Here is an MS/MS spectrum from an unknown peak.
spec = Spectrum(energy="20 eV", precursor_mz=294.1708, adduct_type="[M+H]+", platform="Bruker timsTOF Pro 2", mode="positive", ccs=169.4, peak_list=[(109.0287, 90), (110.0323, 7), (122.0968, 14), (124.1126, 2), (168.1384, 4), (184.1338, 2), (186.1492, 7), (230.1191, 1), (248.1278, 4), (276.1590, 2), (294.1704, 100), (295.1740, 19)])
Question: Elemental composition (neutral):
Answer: C16H23NO4
Question: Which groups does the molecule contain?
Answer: amide, alcohol, piperidine, furan
Question: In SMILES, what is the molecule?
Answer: CCOC1CC(O)C12CCN(C(=O)c1ccoc1C)CC2
